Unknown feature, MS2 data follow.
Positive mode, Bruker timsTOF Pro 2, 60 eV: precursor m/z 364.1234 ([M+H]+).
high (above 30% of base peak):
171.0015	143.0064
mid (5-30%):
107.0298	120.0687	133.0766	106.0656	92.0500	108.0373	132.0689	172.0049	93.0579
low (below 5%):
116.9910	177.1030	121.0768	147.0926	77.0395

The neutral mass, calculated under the [M+H]+ assumption, is 364.1234 - 1.0073 = 363.1161 Da.
Mass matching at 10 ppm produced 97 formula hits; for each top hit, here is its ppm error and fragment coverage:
C14H20F2N3O4P +0.5 ppm, 100%
C13H16F3N5O4 +1.9 ppm, 100%
C18H19ClFN3O2 +3.1 ppm, 100%
On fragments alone C18H19ClFN3O2 and C13H16F3N5O4 are a draw. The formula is C18H19ClFN3O2 (+3.1 ppm, RDBE 10).
Main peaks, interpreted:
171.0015 C8H5ClFO+, loss of C10H15N3O
143.0064 C7H5ClF+, loss of C11H15N3O2
120.0687 C7H8N2+, loss of C11H12ClFNO2
108.0373 C7H5F+, loss of C11H15ClN3O2
107.0298 C7H4F+, loss of C11H16ClN3O2
93.0579 C6H7N+, loss of C12H13ClFN2O2
92.0500 C6H6N+, loss of C12H14ClFN2O2
Q: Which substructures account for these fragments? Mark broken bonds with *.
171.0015 *C(=O)c1ccc(C)c(Cl)c1F
143.0064 *c1ccc(C)c(Cl)c1F
108.0373 *c1ccc(C)c(*)c1F
107.0298 *c1ccc(C)c(*)c1F
Result: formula C18H19ClFN3O2, SMILES Cc1ccc(C(=O)NCc2cccc(N3CCOCC3)n2)c(F)c1Cl
